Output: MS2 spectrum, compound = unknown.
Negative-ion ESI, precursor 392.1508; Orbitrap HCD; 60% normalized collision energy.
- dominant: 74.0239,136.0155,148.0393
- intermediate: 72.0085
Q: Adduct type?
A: [M-H]-
Q: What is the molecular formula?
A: C23H23NO5
Q: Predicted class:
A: Amino acids, peptides, and analogues
Q: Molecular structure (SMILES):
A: NC(C(=O)O)C(O)c1ccc(OCc2ccccc2)c(OCc2ccccc2)c1
Q: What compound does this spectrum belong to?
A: 2-amino-3-[3,4-bis(phenylmethoxy)phenyl]-3-hydroxypropanoic acid
